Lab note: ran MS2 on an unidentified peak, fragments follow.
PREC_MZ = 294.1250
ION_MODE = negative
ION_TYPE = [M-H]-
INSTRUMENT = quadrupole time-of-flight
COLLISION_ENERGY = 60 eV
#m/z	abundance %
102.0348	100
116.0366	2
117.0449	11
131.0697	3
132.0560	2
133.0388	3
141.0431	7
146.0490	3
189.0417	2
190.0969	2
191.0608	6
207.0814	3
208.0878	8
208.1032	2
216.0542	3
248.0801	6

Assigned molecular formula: C17H17N3O2. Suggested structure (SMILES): CCOCC(=O)Nc1ccc(-n2ncc3ccccc32)cc1.
